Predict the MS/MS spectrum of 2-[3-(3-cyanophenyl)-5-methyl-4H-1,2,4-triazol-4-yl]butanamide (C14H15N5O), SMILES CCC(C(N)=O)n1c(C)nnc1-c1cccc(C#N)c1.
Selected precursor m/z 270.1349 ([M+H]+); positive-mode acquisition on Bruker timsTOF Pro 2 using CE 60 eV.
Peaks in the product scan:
**dominant, > 30 %** 102.0347 [C7H4N+],129.0457,185.0832 [C10H9N4+],144.0564,117.0457
**intermediate, 5–30 %** 90.0342,89.0389,130.0410 [C7H4N3+]
